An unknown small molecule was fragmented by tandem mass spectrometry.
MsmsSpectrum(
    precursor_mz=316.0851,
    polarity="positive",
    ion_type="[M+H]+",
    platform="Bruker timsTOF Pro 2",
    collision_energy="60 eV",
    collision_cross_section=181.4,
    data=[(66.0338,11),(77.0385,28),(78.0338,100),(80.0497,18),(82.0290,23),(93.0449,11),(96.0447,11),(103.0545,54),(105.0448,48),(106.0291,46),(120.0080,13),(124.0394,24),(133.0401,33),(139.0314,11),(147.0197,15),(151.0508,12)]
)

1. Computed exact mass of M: 315.0775
2. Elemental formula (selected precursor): C16H15ClN3O2+
3. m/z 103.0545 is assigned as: C8H7+
4. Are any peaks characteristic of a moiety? 77.0385 = phenyl
5. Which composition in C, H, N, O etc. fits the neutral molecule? C16H14ClN3O2
6. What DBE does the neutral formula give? 11
7. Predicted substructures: amide; benzene ring; pyridine; aryl chloride
8. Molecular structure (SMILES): c12ncc(C(=O)NC(C)c3ccc(Cl)cc3)cc1c(C)no2
